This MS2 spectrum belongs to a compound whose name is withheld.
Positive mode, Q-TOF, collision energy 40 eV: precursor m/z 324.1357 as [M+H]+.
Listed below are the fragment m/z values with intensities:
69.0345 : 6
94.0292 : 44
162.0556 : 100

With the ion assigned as [M+H]+, the free molecule has mass 324.1357 - 1.0073 = 323.1284.
Searched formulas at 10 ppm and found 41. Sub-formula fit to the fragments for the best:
C16H22NO4P -0.7 ppm, 100%
C15H18FN3O4 +0.9 ppm, 100%
C17H22ClNO3 -1.2 ppm, 100%
C11H17N9OS +2.3 ppm, 100%
C18H17N3O3 +4.4 ppm, 100%
Rather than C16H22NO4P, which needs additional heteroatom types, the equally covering C18H17N3O3 is selected (+4.4 ppm, RDBE 12).
Assign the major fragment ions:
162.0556 C9H8NO2+, loss of C9H10N2O
94.0292 C5H4NO+, loss of C13H14N2O2
69.0345 C4H5O+, loss of C14H13N3O2
Explained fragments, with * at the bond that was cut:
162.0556 *Cc1nc(-c2ccco2)oc1C
94.0292 *Cc1nc(*)oc1C
69.0345 *c1ccco1
What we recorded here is (2S)-1-{[2-(furan-2-yl)-5-methyl-1,3-oxazol-4-yl]methyl}-2,3-dihydro-1H-indole-2-carboxamide, with formula C18H17N3O3 and SMILES Cc1oc(-c2ccco2)nc1CN1c2ccccc2CC1C(N)=O.
